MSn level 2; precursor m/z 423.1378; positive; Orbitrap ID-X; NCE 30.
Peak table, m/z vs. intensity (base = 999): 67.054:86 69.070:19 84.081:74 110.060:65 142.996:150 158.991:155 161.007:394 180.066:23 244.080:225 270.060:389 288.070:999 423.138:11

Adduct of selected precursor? [M+H]+
Calculate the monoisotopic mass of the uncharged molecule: 422.1312
Assign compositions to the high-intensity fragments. 270.060 C12H13FNO3S+, 244.080 C11H15FNO2S+, 161.007 C6H6FO2S+, 158.991 C6H4FO2S+, 142.996 C6H4FOS+
Formula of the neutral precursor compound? C20H23FN2O5S
Which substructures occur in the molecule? methoxy; urea; benzene ring; piperidine; aryl fluoride
Suggested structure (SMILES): COc1cccc(NC(=O)N2CCC(S(=O)(=O)c3ccc(F)cc3)CC2)c1OC
